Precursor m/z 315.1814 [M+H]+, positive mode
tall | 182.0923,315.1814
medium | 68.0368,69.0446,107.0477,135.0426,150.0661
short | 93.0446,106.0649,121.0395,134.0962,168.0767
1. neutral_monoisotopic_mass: 314.1743
2. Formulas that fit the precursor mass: C17H22N4O2 (-0.5 ppm), C9H26N6O4S (+1.6 ppm), C10H22N10S (-2.7 ppm), C12H25F3N4S (-3.4 ppm); 16 CHNOPSFCl formulas within 5 ppm
3. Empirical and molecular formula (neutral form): C17H22N4O2
4. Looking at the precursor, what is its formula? C17H23N4O2+
5. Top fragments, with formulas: 182.0923 C8H12N3O2+; 150.0661 C7H8N3O+; 135.0426 C6H5N3O+; 107.0477 C5H5N3+; 93.0446 C5H5N2+
6. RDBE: 9
7. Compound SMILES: COCc1nc(OC)cc(N2CC(C)(C)C2c2cccnc2)n1
8. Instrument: Orbitrap ID-X
9. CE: merged NCE 20/30/60
